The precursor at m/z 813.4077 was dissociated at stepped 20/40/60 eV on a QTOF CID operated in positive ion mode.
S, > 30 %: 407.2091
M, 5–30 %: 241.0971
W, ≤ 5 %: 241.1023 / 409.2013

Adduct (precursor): [2M+H]+
Deduce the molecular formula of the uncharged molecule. C23H26N4O3
Propose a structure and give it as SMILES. O=C(NCC(CO)Cc1cccnc1)c1ccc2c(=O)n3c(nc2c1)CCCCC3
